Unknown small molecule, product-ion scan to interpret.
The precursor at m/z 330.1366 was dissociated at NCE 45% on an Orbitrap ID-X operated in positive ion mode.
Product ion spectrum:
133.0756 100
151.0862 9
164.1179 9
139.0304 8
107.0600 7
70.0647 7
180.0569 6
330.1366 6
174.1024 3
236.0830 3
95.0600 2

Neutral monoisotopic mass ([M+H]+): 330.1366 - 1.0073 = 329.1293 Da
Formula: C18H20ClN3O, -0.5 ppm, RDBE 10 (one of 18 candidates at 5 ppm).
Assigned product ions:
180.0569 C10H11ClN+, loss of C8H10N2O
174.1024 C10H12N3+, loss of C8H9ClO
164.1179 C9H14N3+, loss of C9H7ClO
139.0304 C8H8Cl+, loss of C10H13N3O
133.0756 C8H9N2+, loss of C10H12ClNO
107.0600 C6H7N2+, loss of C12H14ClNO
70.0647 C4H8N+, loss of C14H13ClN2O
Spectrum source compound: CN(C(=O)CCc1cccc(Cl)c1)C1CN(c2ccccn2)C1, C18H20ClN3O.
